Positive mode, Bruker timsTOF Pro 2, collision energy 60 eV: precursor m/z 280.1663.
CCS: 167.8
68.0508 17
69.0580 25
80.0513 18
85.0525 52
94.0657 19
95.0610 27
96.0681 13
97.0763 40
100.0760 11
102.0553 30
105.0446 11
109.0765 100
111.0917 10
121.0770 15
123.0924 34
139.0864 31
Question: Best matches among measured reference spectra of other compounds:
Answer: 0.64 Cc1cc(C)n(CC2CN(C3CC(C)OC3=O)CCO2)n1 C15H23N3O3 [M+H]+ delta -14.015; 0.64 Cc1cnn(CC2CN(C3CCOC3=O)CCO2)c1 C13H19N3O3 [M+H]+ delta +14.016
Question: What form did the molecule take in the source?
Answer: [M+H]+
Question: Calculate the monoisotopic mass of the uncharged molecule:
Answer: 279.1583
Question: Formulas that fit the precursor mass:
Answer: C14H21N3O3 (+2.6 ppm), C12H23F2N3S (+3.4 ppm), C9H22ClN7O (+5.7 ppm); 11 CHNOPSFCl formulas within 10 ppm
Question: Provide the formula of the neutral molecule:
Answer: C14H21N3O3
Question: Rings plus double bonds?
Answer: 6
Question: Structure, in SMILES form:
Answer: C=CCOCC(=O)N1CCOCC1c1c(C)n[nH]c1C
Question: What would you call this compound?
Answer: 1-[3-(3,5-dimethyl-1H-pyrazol-4-yl)morpholin-4-yl]-2-(prop-2-en-1-yloxy)ethan-1-one
